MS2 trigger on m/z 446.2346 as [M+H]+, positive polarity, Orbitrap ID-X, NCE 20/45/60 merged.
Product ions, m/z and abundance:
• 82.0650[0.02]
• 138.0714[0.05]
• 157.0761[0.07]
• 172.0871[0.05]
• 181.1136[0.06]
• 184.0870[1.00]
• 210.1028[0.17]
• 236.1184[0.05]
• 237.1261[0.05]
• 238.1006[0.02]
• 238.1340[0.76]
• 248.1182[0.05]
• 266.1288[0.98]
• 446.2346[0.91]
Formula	C26H28FN5O
Smiles	O=C(C1CCN(c2ccc(-c3ccccc3)nn2)CC1)N1CCN(c2ccccc2F)CC1
